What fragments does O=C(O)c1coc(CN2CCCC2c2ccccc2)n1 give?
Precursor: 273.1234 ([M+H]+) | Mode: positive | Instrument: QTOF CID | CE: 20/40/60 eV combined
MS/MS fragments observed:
'160.1130': 100 C11H14N+
'91.0546': 53 C7H7+
'131.0859': 39 C10H11+
'116.0623': 7 C9H8+
'96.0084': 6 C4H2NO2+
'129.0701': 5 C10H9+
'143.0859': 5 C11H11+
'273.1238': 5 C15H17N2O3+
'115.0546': 5 C9H7+
'128.0623': 3 C10H8+
Ion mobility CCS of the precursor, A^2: 163.4
